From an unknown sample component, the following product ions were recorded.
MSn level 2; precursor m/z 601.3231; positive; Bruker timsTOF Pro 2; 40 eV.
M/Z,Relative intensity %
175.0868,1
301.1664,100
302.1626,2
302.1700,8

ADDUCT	[2M+H]+
FORMULA	C16H20N4O2
SMILES	CC(C)(C)c1nc(CNc2ccc3c(c2)CCNC3=O)no1
